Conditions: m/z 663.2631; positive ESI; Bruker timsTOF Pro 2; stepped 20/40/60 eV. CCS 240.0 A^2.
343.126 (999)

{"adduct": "[2M+Na]+", "formula": "C16H20N2O5", "fragments": "343.126 C16H20N2NaO5+"}
